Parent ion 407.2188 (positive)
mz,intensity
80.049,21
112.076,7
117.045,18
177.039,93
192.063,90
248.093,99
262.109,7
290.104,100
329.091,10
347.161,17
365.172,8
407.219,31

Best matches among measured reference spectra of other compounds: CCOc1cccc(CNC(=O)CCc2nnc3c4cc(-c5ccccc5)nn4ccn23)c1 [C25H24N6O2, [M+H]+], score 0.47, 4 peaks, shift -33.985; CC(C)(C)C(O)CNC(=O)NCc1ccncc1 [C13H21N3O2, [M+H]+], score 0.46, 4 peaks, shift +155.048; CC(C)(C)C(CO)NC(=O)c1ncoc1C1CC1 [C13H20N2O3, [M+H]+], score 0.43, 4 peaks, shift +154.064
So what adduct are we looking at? [M+H]+
Computed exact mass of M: 406.2117
Give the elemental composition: C22H26N6O2
Peak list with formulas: 365.172 C19H21N6O2+; 347.161 C19H19N6O+; 290.104 C16H12N5O+; 262.109 C15H12N5+; 248.093 C14H10N5+; 112.076 C6H10NO+; 80.049 C5H6N+
Ring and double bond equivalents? 13
Identify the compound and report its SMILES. n1nc2c3cc(-c4ccccc4)nn3ccn2c1CCC(=O)NCCCOC(C)C
What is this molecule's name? N-(3-isopropoxypropyl)-3-(9-phenylpyrazolo[1,5-a][1,2,4]triazolo[3,4-c]pyrazin-3-yl)propanamide
Which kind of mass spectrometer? Orbitrap ID-X, MSn scans merged into one pseudo-MS2
Collision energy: stepped or merged NCE 20/30/40/60
